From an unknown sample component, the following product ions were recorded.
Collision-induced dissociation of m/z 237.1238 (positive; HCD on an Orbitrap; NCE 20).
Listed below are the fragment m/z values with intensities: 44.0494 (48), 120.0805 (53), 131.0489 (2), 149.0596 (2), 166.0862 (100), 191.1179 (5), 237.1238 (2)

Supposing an [M+H]+ ion, M works out to 237.1238 - 1.0073 = 236.1165 Da.
3 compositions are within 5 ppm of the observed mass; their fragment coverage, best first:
C12H16N2O3 +1.8 ppm, 100%
C10H18F2N2S +2.7 ppm, 23%
C9H17FN2O4 -3.0 ppm, 23%
m/z 166.0862 -> C9H12NO2+ (from C12H16N2O3); no match within C10H18F2N2S.
Note: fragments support C12H16N2O3 best. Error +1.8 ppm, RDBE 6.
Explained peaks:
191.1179 C11H15N2O+, loss of formic acid (or H2O + CO) (CH2O2)
166.0862 C9H12NO2+, loss of C3H5NO
120.0805 C8H10N+, loss of C4H7NO3; phenylalanine immonium
44.0494 C2H6N+, loss of C10H11NO3
Superclass/class: Organic acids and derivatives > Carboxylic acids and derivatives > Amino acids, peptides, and analogues
It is Ala-phe, C12H16N2O3; SMILES string c1cccc(CC(NC(=O)C(C)N)C(=O)O)c1.
